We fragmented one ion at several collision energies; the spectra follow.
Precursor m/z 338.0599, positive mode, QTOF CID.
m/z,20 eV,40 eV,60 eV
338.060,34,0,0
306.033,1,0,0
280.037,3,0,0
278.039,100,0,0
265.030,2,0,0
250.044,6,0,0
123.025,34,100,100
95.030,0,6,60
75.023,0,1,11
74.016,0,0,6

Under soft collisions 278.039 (C14H10ClFNO2+) leads; under hard collisions 123.025 (C7H4FO+) leads.
ADDUCT	[M+H]+
FRAGMENTS	278.039 C14H10ClFNO2+, 123.025 C7H4FO+, 95.030 C6H4F+, 75.023 C6H3+
FORMULA	C16H13ClFNO4
SMILES	COC(=O)COc1ccc(NC(=O)c2ccccc2F)cc1Cl
